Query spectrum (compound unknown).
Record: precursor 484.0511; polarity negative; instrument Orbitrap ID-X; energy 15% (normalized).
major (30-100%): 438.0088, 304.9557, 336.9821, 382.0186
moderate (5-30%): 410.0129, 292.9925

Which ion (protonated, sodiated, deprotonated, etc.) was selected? [M-H]-. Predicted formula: C22H20BrN3O5. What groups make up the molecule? ester, amide, benzene ring, aryl bromide. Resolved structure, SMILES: CCOC(=O)c1nn(-c2cccc(Br)c2)c(=O)cc1OCC(=O)NCc1ccccc1.
